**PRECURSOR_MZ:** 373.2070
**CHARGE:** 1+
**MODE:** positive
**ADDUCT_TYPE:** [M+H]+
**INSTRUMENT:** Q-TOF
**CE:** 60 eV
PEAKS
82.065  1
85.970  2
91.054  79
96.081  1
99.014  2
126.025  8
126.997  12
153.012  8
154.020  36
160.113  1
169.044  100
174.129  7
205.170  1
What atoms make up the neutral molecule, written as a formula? C20H28N4OS
Structure, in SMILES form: CC(C)c1cnc(NC(=O)N(C)CC2CCN(Cc3ccccc3)C2)s1
